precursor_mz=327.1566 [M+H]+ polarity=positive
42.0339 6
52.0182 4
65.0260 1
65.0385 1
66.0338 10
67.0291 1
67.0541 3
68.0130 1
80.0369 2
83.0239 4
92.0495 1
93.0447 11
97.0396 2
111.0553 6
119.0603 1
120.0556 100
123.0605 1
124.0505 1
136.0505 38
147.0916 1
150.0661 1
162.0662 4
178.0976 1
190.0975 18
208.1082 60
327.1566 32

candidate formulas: C16H18N6O2 (+0.6 ppm), C14H27ClO6 (-0.9 ppm), C13H22ClF3N4 (+2.5 ppm), C14H31O2PS2 (-3.0 ppm), C14H23N4O3P (-4.5 ppm); 25 CHNOPSFCl formulas within 5 ppm
formula: C16H18N6O2
precursor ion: C16H19N6O2+
fragments: 208.1082 C10H14N3O2+; 136.0505 C6H6N3O+; 120.0556 C6H6N3+
smiles: Cn1nc(C2CCCOC2)cc1NC(=O)c1nccn2ccnc12
instrument: Orbitrap ID-X, MSn scans merged into one pseudo-MS2
collision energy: stepped or merged NCE 20/30/40/60
